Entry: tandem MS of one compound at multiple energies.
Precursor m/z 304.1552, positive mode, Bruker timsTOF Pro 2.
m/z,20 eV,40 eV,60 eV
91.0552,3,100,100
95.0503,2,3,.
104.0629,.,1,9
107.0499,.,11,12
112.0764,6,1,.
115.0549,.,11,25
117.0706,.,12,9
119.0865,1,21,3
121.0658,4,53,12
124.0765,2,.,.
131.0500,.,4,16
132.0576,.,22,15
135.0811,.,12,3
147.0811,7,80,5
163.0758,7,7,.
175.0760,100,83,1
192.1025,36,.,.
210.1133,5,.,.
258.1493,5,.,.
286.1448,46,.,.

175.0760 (C11H11O2+) rules the low-energy spectrum, and 91.0552 (C7H7+) rules the high-energy one.
ADDUCT: [M+H]+
FRAGMENTS: 286.1448 C17H20NO3+, 192.1025 C11H14NO2+, 175.0760 C11H11O2+, 147.0811 C10H11O+, 135.0811 C9H11O+, 132.0576 C9H8O+, 131.0500 C9H7O+, 121.0658 C8H9O+
FORMULA: C17H21NO4
SMILES: COc1ccccc1CC(CNC(=O)C1CC=CC1)C(=O)O
